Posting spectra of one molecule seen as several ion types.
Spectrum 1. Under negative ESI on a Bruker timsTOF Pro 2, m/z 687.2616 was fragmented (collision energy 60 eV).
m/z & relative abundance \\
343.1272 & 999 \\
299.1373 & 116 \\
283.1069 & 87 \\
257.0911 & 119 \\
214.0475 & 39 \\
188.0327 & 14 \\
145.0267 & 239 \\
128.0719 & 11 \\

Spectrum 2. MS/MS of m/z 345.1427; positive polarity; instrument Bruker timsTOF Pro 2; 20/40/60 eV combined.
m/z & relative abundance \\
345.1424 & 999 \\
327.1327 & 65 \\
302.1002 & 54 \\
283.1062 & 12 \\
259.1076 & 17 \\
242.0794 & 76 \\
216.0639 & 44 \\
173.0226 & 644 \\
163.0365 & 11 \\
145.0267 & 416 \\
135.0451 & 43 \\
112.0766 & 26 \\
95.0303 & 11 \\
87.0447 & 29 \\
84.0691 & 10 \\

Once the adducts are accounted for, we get 344.1344 from 687.2616 as [2M-H]-; 344.1354 from 345.1427 as [M+H]+.
formula	C16H19F3N2O3
fragments	from the [M+H]+ precursor, 327.1327 C16H18F3N2O2+, 302.1002 C14H15F3NO3+, 242.0794 C12H11F3NO+, 216.0639 C10H9F3NO+, 145.0267 C7H4F3+
smiles	O=C(O)CCCN1CCN(C(=O)c2ccc(C(F)(F)F)cc2)CC1
